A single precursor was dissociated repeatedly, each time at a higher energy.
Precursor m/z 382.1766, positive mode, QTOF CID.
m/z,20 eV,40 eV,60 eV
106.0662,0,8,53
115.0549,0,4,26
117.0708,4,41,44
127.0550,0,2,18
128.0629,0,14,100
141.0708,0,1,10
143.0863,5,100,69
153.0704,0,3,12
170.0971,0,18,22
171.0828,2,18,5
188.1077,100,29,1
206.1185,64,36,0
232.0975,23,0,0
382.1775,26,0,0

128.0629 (C10H8+) becomes the base peak at high energy, while 188.1077 (C12H14NO+) holds that role at low energy.
Question: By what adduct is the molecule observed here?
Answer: [M+H]+
Question: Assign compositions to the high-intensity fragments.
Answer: 232.0975 C13H14NO3+; 206.1185 C12H16NO2+; 188.1077 C12H14NO+; 171.0828 C12H11O+; 170.0971 C12H12N+; 153.0704 C12H9+; 143.0863 C11H11+; 128.0629 C10H8+
Question: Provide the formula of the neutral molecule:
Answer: C21H23N3O4
Question: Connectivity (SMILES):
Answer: NC(=O)c1ccc(CNC(=O)N2CCC(c3ccccc3C(=O)O)CC2)cc1
Question: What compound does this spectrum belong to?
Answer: 2-(1-{[(4-carbamoylphenyl)methyl]carbamoyl}piperidin-4-yl)benzoic acid
